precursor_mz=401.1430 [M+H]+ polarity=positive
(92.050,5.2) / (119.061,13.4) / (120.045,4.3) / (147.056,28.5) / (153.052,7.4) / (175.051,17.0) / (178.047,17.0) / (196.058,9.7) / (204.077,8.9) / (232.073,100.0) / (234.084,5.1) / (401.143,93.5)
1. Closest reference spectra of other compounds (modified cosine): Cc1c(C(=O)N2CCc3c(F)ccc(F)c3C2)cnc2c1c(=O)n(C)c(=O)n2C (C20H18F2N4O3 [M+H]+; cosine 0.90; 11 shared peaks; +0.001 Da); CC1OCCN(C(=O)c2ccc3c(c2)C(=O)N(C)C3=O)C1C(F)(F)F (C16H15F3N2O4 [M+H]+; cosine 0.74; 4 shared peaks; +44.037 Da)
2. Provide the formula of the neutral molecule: C20H18F2N4O3
3. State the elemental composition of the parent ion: C20H19F2N4O3+
4. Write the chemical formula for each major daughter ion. 232.073 C11H10N3O3+; 196.058 C10H8F2NO+; 178.047 C10H6F2N+; 153.052 C9H7F2+
5. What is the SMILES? Cc1c(C(=O)N2CCc3cc(F)c(F)cc3C2)cnc2c1c(=O)n(C)c(=O)n2C
6. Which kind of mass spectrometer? Bruker timsTOF Pro 2
7. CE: stepped 20/40/60 eV
8. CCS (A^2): 196.7
